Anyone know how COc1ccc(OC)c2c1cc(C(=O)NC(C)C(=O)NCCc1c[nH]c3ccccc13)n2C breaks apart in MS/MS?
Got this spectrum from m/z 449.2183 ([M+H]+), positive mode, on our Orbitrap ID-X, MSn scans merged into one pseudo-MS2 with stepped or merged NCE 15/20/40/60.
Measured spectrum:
LARGE (>30%): [144.0807 [C10H10N+] 149.0597 161.1074 [C10H13N2+] 190.0863 [C11H12NO2+] 218.0812 [C12H12NO3+] 289.1184 [C15H17N2O4+]]
MEDIUM (5-30%): [91.0542 115.0542 [C9H7+] 117.0698 119.0491 143.0729 [C10H9N+] 218.1175]
